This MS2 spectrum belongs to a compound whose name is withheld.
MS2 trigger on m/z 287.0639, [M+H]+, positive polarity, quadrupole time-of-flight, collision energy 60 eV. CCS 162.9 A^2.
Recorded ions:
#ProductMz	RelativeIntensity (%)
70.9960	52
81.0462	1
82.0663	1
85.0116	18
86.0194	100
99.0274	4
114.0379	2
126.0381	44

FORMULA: C10H14N4O2S2
GROUPS: sulfonamide; pyrazole; thiazole
SMILES: Cn1cc(S(=O)(=O)NCc2nc(C)c(C)s2)cn1
